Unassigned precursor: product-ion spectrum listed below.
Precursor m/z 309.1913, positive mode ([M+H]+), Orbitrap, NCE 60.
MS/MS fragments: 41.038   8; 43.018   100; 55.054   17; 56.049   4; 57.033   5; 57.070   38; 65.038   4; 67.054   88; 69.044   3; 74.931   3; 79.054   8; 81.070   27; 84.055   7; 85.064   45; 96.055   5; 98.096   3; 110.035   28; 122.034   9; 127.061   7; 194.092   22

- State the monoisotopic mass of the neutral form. 308.1848
- Elemental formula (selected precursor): C15H25N4O3+
- Which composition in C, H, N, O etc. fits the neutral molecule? C15H24N4O3
- Contained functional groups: alcohol; urea; pyrazole
- Tentative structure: O=C(Nc1cnn(CC2CCCO2)c1)NC1CCC(O)CC1
